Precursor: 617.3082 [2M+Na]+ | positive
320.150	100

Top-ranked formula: C16H19N5O. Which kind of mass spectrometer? Bruker timsTOF Pro 2. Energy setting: 20 eV. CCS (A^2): 251.4.
